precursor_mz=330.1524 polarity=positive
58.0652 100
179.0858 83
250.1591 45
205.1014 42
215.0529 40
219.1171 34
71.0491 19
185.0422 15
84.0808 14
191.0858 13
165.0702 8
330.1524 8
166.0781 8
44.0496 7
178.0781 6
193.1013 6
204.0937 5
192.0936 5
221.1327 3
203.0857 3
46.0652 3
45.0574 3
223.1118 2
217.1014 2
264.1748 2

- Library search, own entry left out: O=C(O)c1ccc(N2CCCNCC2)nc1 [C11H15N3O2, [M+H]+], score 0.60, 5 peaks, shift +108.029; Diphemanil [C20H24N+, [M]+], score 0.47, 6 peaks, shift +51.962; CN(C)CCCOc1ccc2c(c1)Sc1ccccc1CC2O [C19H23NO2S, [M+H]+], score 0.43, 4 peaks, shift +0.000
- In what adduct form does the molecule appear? [M+H]+
- Formula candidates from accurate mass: C11H25ClFN5OS (-0.3 ppm), C19H23NO2S (+0.5 ppm), C13H29Cl2N3S (-2.4 ppm), C13H26Cl2FN3O (+4.3 ppm), C10H24ClN5O5 (-4.5 ppm); 20 CHNOPSFCl formulas within 5 ppm
- Which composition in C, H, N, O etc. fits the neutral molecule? C19H23NO2S
- Annotate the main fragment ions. 250.1591 C18H20N+; 215.0529 C13H11OS+; 205.1014 C16H13+; 179.0858 C14H11+; 58.0652 C3H8N+
- Identify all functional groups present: sulfone, tertiary amine, benzene ring
- Inferred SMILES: CN(C)CCCC1c2ccccc2-c2ccccc2CS1(=O)=O
- MS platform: Orbitrap ID-X
- CE: NCE 45%
